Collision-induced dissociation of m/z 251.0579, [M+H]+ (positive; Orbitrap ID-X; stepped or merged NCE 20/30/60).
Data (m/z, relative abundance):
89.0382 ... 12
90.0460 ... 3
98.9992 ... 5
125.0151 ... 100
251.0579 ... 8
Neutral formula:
C12H11ClN2O2
Structure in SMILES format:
O=C(O)c1cn(Cc2cccc(Cl)c2)nc1C
What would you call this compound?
1-[(3-chlorophenyl)methyl]-3-methyl-1H-pyrazole-4-carboxylic acid
